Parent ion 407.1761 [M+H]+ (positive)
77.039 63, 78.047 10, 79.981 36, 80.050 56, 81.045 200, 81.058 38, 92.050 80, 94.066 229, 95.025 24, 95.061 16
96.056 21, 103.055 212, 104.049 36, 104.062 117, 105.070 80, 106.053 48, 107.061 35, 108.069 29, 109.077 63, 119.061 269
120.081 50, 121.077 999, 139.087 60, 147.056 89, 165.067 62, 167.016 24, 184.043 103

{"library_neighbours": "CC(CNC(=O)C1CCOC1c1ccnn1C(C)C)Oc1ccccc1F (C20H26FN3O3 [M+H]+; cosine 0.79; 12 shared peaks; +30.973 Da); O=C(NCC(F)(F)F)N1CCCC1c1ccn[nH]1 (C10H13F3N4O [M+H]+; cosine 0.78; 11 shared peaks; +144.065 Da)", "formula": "C19H26N4O4S", "precursor_ion": "C19H27N4O4S+", "fragments": "121.077 C7H9N2+; 119.061 C7H7N2+; 103.055 C8H7+; 94.066 C6H8N+; 81.045 C4H5N2+", "diagnostic_ions": "77.039 = phenyl", "smiles": "CC(NC(=O)C1CCOC1c1ccnn1C(C)C)c1cccc(S(N)(=O)=O)c1", "instrument": "Bruker timsTOF Pro 2", "collision_energy": "60 eV", "ccs": "184.1"}
